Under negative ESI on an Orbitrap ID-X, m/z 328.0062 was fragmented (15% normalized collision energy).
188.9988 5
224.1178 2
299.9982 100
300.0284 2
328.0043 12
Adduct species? [M-H]-
Formula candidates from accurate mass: C14H8ClN5OS (-1.0 ppm), C10H7N3O10 (+1.0 ppm), C13H12ClNO5S (+3.1 ppm), C17H6F3NOS (+3.8 ppm); 44 CHNOPSFCl formulas within 5 ppm
What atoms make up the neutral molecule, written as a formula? C14H8ClN5OS
Annotated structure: Clc1ccc(-n2nnnc2-c2cnoc2-c2cccs2)cc1
